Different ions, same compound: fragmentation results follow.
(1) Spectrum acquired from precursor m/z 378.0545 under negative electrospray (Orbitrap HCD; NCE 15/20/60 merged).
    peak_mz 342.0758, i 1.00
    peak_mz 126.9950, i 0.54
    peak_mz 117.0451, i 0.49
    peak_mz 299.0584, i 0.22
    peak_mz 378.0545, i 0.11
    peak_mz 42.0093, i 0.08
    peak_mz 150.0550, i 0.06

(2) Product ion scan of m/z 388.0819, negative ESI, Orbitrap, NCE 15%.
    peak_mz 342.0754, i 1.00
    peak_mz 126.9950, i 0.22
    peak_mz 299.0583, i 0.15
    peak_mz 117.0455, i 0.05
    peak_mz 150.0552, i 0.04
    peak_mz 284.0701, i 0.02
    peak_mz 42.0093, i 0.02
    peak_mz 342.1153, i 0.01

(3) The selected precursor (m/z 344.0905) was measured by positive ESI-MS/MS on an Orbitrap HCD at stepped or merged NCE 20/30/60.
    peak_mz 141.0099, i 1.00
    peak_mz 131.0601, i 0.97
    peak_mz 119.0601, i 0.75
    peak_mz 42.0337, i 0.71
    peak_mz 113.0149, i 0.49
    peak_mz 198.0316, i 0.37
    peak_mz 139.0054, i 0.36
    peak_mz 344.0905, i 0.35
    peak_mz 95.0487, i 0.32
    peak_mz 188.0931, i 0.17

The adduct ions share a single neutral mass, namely 343.0851 from 378.0545 as [M+Cl]-; 343.0837 from 388.0819 as [M+HCOO]-; 343.0832 from 344.0905 as [M+H]+.
FORMULA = C16H14ClN5O2
FRAGMENTS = from the [M+HCOO]- precursor, 342.0754 C16H13ClN5O2-; 126.9950 C6H4ClO-
SMILES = O=C(COc1ccc(Cl)cc1)NCc1nnnn1-c1ccccc1
